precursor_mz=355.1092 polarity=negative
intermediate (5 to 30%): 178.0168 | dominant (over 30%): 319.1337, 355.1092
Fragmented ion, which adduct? [M+Cl]-. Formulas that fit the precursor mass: C14H17FN6O2 (+0.3 ppm), C16H29ClS2 (-0.4 ppm), C16H21ClN4O (-1.8 ppm), C14H25O6P (+2.9 ppm); 23 CHNOPSFCl formulas within 5 ppm. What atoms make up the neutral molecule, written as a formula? C16H21ClN4O. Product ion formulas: 319.1337 C16H20ClN4O-. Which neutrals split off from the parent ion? ClH (hydrogen chloride) to 319.1337. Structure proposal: Clc1ccc2c(NCCCCN3CCOCC3)ncnc2c1. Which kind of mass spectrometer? Orbitrap ID-X. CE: stepped or merged NCE 15/20/60.
